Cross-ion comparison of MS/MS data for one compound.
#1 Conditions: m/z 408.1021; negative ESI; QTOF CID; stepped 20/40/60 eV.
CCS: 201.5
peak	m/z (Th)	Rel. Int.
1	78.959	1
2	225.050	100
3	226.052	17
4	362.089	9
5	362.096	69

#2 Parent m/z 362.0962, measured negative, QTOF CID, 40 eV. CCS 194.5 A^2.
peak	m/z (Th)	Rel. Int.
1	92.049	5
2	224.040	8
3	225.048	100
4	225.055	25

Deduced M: 363.1039 from 408.1021 as [M+HCOO]-; 363.1035 from 362.0962 as [M-H]-.
FORMULA	C20H17N3O2S
FRAGMENTS	from the [M-H]- precursor, 225.048 C13H9N2S-; 224.040 C13H8N2S-; 92.049 C6H6N-
SMILES	O=C(NCCc1ccco1)c1cn(-c2ccccc2)nc1-c1cccs1
